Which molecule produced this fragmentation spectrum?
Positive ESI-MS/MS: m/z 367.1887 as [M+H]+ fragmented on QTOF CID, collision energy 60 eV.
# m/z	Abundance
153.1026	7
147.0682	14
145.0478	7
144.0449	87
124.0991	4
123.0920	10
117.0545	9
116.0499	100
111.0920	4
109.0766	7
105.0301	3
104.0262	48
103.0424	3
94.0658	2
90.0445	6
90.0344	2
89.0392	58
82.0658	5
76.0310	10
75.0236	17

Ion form [M+H]+; neutral M computed as 367.1887 - 1.0073 = 366.1814.
59 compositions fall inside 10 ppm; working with C19H22N6O2 (+2.7 ppm; RDBE 12).
Main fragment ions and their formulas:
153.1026 C8H13N2O+, loss of C11H10N4O
144.0449 C9H6NO+, loss of C10H17N5O
123.0920 C7H11N2+, loss of C12H12N4O2
116.0499 C8H6N+, loss of C11H17N5O2
111.0920 C6H11N2+, loss of C13H12N4O2
109.0766 C6H9N2+, loss of C13H14N4O2
89.0392 C7H5+, loss of C12H18N6O2
76.0310 C6H4+, loss of C13H19N6O2
75.0236 C6H3+, loss of C13H20N6O2
Which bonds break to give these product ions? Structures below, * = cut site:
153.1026 *OCC(*)c1c(C)nn(C)c1C
123.0920 *C(*)c1c(C)nn(C)c1C
111.0920 *c1c(C)nn(C)c1C
109.0766 *c1c(C)nn(C)c1C
Formula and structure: C19H22N6O2; Cc1nn(C)c(C)c1C1COCCN1C(=O)c1ccc(-n2ccnn2)cc1
